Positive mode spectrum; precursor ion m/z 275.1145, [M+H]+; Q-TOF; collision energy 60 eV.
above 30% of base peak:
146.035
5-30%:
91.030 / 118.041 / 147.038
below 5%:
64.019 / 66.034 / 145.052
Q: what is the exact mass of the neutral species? 274.1066. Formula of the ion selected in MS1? C13H15N4O3+. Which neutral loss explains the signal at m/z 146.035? C6H11NO2. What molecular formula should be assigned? C13H14N4O3. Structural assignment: COC(=O)C1(CNC(=O)c2cc3ncccn3n2)CC1. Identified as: methyl 1-[({pyrazolo[1,5-a]pyrimidin-2-yl}formamido)methyl]cyclopropane-1-carboxylate.
